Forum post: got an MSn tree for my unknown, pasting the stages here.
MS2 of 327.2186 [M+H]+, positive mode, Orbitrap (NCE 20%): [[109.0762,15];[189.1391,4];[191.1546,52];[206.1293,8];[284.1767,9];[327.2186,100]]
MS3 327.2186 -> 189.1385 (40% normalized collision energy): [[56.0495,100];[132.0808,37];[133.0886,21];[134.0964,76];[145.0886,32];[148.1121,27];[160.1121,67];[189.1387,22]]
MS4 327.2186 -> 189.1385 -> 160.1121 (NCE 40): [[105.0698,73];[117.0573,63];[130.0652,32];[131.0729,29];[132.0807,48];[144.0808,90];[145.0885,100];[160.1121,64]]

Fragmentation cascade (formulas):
C19H27N4O+ -(C7H10N2O)-> C12H17N2+ -(CH3N)-> C11H14N+
formula	C19H26N4O
smiles	Cc1cccc(N2CCN(C(=O)Cc3c(C)n[nH]c3C)CC2)c1C
